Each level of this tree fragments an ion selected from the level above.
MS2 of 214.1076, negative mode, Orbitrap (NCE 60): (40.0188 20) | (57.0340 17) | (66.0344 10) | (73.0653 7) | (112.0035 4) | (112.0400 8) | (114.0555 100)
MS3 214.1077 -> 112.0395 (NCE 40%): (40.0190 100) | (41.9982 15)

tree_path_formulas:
C10H16NO4- -(C5H10O2)-> C5H6NO2-
Adduct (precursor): [M-H]-. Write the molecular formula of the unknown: C10H17NO4. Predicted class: Amino acids, peptides, and analogues. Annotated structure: CC(C)(C)OC(=O)N1CCCC1C(=O)O. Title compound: N-Boc-D-proline.
